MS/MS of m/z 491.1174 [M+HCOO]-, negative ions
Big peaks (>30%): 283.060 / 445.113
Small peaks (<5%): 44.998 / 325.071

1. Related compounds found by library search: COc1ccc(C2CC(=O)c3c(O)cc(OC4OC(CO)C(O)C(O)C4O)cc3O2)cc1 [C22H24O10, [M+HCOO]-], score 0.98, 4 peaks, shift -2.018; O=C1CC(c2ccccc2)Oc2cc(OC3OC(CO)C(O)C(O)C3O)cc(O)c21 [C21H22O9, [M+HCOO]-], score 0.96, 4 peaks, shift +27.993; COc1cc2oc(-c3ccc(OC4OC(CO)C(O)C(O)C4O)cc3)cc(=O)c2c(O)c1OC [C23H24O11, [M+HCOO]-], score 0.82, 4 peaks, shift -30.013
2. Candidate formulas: C10H26Cl2F2N8O3S (-0.4 ppm), C12H24Cl2N8O6 (-0.9 ppm), C14H23F5O10 (-4.4 ppm), C10H23Cl2F3N8O4 (+4.6 ppm), C22H22O10 (-4.7 ppm); 159 CHNOPSFCl formulas within 5 ppm
3. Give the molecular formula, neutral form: C22H22O10
4. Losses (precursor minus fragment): CH2O2 (formic acid from the adduct) to 445.113
5. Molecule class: Flavonoids
6. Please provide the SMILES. COc1c(OC2OC(CO)C(O)C(O)C2O)cc2oc(-c3ccccc3)cc(=O)c2c1O
7. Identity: Oroxylin 7-O-glucoside
8. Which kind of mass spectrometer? Orbitrap ID-X
9. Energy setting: NCE 20
